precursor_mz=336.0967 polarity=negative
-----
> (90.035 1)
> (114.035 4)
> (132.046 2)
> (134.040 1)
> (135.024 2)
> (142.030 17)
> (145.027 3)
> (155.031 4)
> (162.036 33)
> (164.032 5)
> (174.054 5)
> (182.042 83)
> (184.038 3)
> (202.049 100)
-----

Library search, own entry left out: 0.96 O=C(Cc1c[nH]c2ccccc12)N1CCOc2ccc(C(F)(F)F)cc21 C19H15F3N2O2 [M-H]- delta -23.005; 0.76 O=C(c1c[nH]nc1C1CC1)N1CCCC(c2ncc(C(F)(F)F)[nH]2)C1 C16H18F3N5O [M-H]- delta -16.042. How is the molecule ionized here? [M-H]-. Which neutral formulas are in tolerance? C8H16ClF4N7O (-0.4 ppm), C16H14F3N3O2 (+0.5 ppm), C9H22F2N3O4PS (+0.9 ppm); 72 CHNOPSFCl formulas within 10 ppm. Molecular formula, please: C16H14F3N3O2. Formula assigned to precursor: C16H13F3N3O2-. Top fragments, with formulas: 202.049 C9H7F3NO-; 182.042 C9H6F2NO-; 174.054 C8H7F3N-; 164.032 C9H4F2N-; 162.036 C9H5FNO-; 155.031 C8H5F2O-; 142.030 C9H4NO-; 114.035 C8H4N-. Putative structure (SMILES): CC(C(=O)N1CCOc2ccc(C(F)(F)F)cc21)c1cncnc1. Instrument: Bruker timsTOF Pro 2. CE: 40 eV. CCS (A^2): 171.4.
